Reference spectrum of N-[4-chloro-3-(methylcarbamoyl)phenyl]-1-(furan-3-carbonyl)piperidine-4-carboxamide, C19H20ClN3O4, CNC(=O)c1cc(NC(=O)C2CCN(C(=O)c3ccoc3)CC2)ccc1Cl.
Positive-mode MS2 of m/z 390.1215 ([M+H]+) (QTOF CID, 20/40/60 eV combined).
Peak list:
| m/z | rel. int. | ion |
|---|---|---|
| 94.0659 | 3 | C6H8N+ |
| 95.0135 | 100 | C5H3O2+ |
| 124.0401 | 4 | C6H6NO2+ |
| 154.0063 | 3 | C7H5ClNO+ |
| 176.0715 | 3 | C10H10NO2+ |
| 178.0872 | 37 | C10H12NO2+ |
| 185.0486 | 16 | C8H10ClN2O+ |
| 206.0821 | 41 | C11H12NO3+ |
| 235.0640 | 8 | C12H12ClN2O+ |
| 248.0111 | 3 |  |
| 278.1061 | 21 | C14H17ClN3O+ |
| 359.0803 | 42 | C18H16ClN2O4+ |
| 372.1115 | 3 | C19H19ClN3O3+ |
| 390.1225 | 96 | C19H21ClN3O4+ |
CCS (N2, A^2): 180.7
